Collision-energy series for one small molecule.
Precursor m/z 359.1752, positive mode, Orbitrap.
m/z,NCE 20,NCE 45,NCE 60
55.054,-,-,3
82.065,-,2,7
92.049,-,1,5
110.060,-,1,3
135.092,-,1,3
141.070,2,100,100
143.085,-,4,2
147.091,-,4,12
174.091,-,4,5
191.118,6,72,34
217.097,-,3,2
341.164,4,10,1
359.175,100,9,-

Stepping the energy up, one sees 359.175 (C23H23N2O2+) lose its lead to 141.070 (C11H9+).
Which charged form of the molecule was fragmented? [M+H]+. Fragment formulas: 191.118 C11H15N2O+, 147.091 C9H11N2+, 141.070 C11H9+. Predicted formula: C23H22N2O2. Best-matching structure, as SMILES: O=C(Cc1cccc2ccccc12)Nc1cccc(N2CCCCC2=O)c1.
